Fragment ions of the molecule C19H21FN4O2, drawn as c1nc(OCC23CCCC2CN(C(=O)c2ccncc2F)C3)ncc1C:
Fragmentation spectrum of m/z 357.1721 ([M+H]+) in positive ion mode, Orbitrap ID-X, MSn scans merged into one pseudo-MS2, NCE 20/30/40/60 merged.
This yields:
Mass | Intensity % | Ion
357.1717 | 17 | C19H22FN4O2+
247.1243 | 88 | C14H16FN2O+
193.0772 | 3 | C10H10FN2O+
124.0192 | 75 | C6H3FNO+
122.0963 | 2 | C8H12N+
111.0551 | 100 | C5H7N2O+
107.0853 | 7 | C8H11+
98.0399 | 13 | C5H5FN+
97.0322 | 5 | C5H4FN+
96.0243 | 27 | C5H3FN+
79.0541 | 5 | C6H7+
76.0181 | 6 | C5H2N+
69.0134 | 14 | 
66.0337 | 3 | 
56.0494 | 11 | 
51.0229 | 3 | 
